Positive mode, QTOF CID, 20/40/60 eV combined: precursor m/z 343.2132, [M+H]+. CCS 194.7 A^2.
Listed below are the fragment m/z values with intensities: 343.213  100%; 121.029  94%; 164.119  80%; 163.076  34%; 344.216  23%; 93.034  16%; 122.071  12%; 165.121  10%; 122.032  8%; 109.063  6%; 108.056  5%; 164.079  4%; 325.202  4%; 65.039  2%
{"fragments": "164.119 C9H14N3+, 163.076 C10H11O2+, 122.071 C6H8N3+, 121.029 C7H5O2+, 93.034 C6H5O+", "formula": "C19H26N4O2", "groups": "amide, benzene ring", "smiles": "CCCOc1ccc(C(=O)NCCc2nnc3n2CCCCC3)cc1", "name": "4-propoxy-N-(2-{5H,6H,7H,8H,9H-[1,2,4]triazolo[4,3-a]azepin-3-yl}ethyl)benzamide"}
